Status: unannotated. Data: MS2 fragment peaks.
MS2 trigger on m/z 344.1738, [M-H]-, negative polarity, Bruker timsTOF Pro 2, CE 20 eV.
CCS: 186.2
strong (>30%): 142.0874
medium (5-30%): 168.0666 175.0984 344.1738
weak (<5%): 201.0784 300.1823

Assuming [M-H]-, subtracting the adduct gives 344.1738 + 1.0073 = 345.1811 Da for the neutral.
Formula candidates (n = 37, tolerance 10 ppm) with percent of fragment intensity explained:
C15H28N3O4P -1.9 ppm, 100%
C16H28ClN3O3 -2.4 ppm, 100%
C17H23N5O3 +2.9 ppm, 100%
C16H27NO7 +6.7 ppm, 100%
C17H23N5O3 or C16H27NO7? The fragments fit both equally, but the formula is C17H23N5O3 (+2.9 ppm, RDBE 9).
Key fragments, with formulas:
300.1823 C16H22N5O-, loss of carbon dioxide (CO2)
201.0784 C10H9N4O-, loss of C7H13NO2
175.0984 C9H11N4-, loss of C8H11NO3
168.0666 C8H10NO3-, loss of C9H12N4
142.0874 C7H12NO2-, loss of C10H10N4O
Substructures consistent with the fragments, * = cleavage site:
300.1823 *C1CCC(NC(=O)Nc2ccc3nnc(C(C)C)n3c2)CC1
201.0784 *C(=O)Nc1ccc2nnc(C(C)C)n2c1
175.0984 *Nc1ccc2nnc(C(C)C)n2c1
168.0666 *C(=O)NC1CCC(C(=O)O)CC1
Result: 4-({[3-(propan-2-yl)-[1,2,4]triazolo[4,3-a]pyridin-6-yl]carbamoyl}amino)cyclohexane-1-carboxylic acid | C17H23N5O3 | CC(C)c1nnc2ccc(NC(=O)NC3CCC(C(=O)O)CC3)cn12
